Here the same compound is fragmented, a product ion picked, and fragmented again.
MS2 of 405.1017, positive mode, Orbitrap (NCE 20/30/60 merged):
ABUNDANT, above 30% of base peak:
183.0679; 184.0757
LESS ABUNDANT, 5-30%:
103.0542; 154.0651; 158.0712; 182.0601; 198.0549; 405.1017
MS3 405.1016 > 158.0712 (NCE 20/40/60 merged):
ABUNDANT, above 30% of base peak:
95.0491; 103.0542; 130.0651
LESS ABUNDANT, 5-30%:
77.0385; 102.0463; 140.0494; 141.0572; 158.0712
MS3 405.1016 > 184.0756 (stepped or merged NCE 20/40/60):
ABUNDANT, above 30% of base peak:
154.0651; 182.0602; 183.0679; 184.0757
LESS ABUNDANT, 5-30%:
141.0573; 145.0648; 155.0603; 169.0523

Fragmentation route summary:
C21H17N4O3S+ -(C12H9NO3S)-> C9H8N3+
C21H17N4O3S+ -(C9H7N3O2S)-> C12H10NO+
Adduct	[M+H]+
Formula	C21H16N4O3S
Smiles	CN1C(=O)c2cccc3c(S(=O)(=O)Nc4cc(-c5ccccc5)[nH]n4)ccc1c23
